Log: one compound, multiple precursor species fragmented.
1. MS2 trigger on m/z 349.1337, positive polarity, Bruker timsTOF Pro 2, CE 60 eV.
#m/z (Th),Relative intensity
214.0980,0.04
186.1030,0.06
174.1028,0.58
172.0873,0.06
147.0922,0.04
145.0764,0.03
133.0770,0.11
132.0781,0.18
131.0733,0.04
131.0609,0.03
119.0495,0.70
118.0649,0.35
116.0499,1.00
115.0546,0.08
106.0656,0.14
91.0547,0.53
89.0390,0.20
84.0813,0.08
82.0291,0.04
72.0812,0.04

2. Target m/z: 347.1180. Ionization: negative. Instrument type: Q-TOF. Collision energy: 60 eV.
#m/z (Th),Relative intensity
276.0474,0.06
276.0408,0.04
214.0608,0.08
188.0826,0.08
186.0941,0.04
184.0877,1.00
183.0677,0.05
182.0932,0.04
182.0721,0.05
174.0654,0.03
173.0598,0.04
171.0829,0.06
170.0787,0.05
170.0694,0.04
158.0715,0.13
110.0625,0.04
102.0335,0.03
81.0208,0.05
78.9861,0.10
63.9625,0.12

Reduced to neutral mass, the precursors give 348.1264 from 349.1337 as [M+H]+, 348.1253 from 347.1180 as [M-H]-.
Question: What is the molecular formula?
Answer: C16H20N4O3S
Question: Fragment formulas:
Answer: from the [M-H]- precursor, 276.0474 C12H10N3O3S-; 158.0715 C9H8N3-; 110.0625 C6H8NO-; 78.9861 CH3O2S-; 63.9625 O2S-
Question: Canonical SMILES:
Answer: Cc1ccccc1-c1nnc(S(=O)(=O)CC(=O)N(C)C2CC2)n1C
Question: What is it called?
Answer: N-cyclopropyl-N-methyl-2-{[4-methyl-5-(2-methylphenyl)-4H-1,2,4-triazol-3-yl]sulfonyl}acetamide
